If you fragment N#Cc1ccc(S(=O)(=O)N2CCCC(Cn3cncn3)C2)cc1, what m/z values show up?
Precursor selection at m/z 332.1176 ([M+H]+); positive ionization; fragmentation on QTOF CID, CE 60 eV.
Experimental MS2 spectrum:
(68.0499 2%)
(70.0401 4%)
(75.0230 6%)
(82.0655 8%)
(96.0815 3%)
(102.0345 100%)
(130.0405 15%)
(165.9973 4%)
(232.0604 5%)
(247.0343 3%)
